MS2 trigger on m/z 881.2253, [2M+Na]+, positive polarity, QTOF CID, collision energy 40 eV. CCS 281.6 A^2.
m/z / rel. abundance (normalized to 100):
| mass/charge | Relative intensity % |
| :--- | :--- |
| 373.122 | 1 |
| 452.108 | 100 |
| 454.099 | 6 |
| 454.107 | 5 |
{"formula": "C21H23N3O3S2", "rdbe": "12"}
